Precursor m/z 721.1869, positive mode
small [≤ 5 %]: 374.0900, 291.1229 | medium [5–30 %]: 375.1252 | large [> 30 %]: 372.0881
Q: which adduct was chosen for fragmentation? [2M+Na]+
Molecular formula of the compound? C17H19NO5S
Annotated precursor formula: C34H38N2NaO10S2+
MS2 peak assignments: 372.0881 C17H19NNaO5S+
Total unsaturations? 9
Propose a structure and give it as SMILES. COc1cccc(CN(C)S(=O)(=O)c2ccc3c(c2)OCCO3)c1
MS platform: Bruker timsTOF Pro 2
Energy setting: 60 eV
Collision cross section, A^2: 258.6
